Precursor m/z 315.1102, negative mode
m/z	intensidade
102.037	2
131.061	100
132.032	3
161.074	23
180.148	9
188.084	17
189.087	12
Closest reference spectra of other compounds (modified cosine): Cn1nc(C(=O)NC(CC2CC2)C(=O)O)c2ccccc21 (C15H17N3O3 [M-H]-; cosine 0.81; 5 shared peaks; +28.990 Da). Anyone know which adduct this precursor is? [M-H]-. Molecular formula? C15H16N4O4. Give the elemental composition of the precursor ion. C15H15N4O4-. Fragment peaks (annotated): 188.084 C10H10N3O-, 161.074 C9H9N2O-, 131.061 C8H7N2-. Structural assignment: Cn1nc(C(=O)N2CCN(C(=O)C(=O)O)CC2)c2ccccc21. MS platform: Bruker timsTOF Pro 2. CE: 40 eV. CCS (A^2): 249.7.
